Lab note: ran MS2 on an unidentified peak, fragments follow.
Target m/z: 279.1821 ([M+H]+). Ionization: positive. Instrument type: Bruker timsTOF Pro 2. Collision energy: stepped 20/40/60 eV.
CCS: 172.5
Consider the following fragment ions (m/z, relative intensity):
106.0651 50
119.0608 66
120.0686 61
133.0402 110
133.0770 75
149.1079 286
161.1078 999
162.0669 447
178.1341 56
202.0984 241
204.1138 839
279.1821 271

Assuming [M+H]+, subtracting the adduct gives 279.1821 - 1.0073 = 278.1748 Da for the neutral.
The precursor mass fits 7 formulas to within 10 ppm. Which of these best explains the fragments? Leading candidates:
C14H22N4O2 +2.0 ppm, 93%
C14H30OS2 +3.7 ppm, 0%
C9H23ClN8 +5.0 ppm, 51%
C13H26O6 +6.8 ppm, 0%
Chosen: C14H22N4O2. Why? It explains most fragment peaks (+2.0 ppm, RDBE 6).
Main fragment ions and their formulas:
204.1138 C11H14N3O+, loss of C3H9NO
202.0984 C11H12N3O+, loss of C3H11NO
162.0669 C8H8N3O+, loss of C6H15NO
161.1078 C10H13N2+, loss of C4H10N2O2
149.1079 C9H13N2+, loss of C5H10N2O2
133.0770 C8H9N2+, loss of C6H14N2O2
133.0402 C7H5N2O+, loss of C7H18N2O
These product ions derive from CC(CO)NC(=O)NCc1ccc(N2CCCC2)nc1, molecular formula C14H22N4O2.
